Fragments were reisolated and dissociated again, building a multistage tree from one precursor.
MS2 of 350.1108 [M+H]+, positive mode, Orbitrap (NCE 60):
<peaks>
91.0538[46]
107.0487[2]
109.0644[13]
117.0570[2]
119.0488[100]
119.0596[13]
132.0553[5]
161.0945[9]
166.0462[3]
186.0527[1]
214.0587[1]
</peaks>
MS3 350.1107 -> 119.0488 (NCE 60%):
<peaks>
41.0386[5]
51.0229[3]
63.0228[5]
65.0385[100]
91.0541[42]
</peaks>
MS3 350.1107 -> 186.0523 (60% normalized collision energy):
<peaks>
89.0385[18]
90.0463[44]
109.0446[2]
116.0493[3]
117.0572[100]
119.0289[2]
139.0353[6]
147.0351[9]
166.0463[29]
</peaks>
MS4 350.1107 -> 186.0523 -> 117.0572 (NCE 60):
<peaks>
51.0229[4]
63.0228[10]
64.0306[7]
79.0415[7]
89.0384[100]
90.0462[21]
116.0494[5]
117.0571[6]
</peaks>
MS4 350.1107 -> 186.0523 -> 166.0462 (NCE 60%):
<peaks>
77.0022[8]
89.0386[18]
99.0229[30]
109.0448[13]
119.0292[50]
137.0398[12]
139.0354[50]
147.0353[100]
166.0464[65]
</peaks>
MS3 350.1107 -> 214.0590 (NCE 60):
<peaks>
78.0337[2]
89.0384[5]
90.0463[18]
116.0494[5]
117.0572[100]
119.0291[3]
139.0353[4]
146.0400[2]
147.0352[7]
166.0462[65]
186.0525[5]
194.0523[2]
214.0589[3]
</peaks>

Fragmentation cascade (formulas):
C17H15F3N3O2+ -(C9H8F3N3O)-> C8H7O+
C17H15F3N3O2+ -(C8H8N2O2)-> C9H7F3N+ -(CF3)-> C8H7N+
C17H15F3N3O2+ -(C8H8N2O2)-> C9H7F3N+ -(FH)-> C9H6F2N+
C17H15F3N3O2+ -(C8H8O2)-> C9H7F3N3+
1. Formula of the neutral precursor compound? C17H14F3N3O2
2. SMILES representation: c1cc(C2=NN(C(=O)c3cccc(C)c3)C(O)(C(F)(F)F)C2)ccn1
